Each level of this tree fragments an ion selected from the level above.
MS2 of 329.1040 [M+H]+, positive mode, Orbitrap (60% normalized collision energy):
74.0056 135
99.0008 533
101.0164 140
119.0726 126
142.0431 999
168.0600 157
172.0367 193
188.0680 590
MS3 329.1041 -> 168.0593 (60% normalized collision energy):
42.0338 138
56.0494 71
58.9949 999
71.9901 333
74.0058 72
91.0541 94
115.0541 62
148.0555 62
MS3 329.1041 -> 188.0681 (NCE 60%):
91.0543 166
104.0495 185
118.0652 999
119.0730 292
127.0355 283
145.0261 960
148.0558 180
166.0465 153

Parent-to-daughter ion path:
C14H16F3N4S+ -(C7H6F3N)-> C7H10N3S+
C14H16F3N4S+ -(C5H7N3S)-> C9H9F3N+
1. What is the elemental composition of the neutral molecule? C14H15F3N4S
2. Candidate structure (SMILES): Cc1nnc(N2CCN(c3cccc(C(F)(F)F)c3)CC2)s1
